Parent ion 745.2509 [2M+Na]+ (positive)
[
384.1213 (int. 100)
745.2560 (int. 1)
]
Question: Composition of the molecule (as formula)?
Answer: C22H19NO4
Question: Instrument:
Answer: Bruker timsTOF Pro 2
Question: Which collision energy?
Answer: 20/40/60 eV combined
Question: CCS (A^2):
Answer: 286.6
